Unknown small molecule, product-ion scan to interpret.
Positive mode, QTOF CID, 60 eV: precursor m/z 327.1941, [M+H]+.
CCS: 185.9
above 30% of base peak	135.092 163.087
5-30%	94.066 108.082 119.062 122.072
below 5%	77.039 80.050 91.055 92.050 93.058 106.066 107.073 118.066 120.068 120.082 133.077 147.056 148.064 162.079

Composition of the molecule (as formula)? C17H22N6O
Which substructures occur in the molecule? aniline nitrogen, urea, pyridine, piperazine, pyrimidine
Deduced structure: Cc1cc(C)c(NC(=O)N2CCN(c3ncccn3)CC2)c(C)n1
